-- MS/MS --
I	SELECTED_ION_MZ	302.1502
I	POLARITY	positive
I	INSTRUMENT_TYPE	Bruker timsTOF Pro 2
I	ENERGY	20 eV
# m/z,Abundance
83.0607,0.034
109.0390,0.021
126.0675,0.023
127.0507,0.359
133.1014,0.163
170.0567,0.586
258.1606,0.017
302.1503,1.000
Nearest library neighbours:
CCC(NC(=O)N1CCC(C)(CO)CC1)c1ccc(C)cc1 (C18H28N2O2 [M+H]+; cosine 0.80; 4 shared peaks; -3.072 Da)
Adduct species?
[M+H]+
From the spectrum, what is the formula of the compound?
C16H19N3O3
MS2 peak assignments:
170.0567 C6H8N3O3+, 133.1014 C10H13+, 127.0507 C5H7N2O2+
What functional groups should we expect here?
carboxylic acid; amide; benzene ring; pyrazole
Which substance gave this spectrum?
5-{[1-(3,5-dimethylphenyl)ethyl]carbamoyl}-1-methyl-1H-pyrazole-4-carboxylic acid
Proposed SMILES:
O=C(NC(C)c1cc(C)cc(C)c1)c1c(C(=O)O)cnn1C
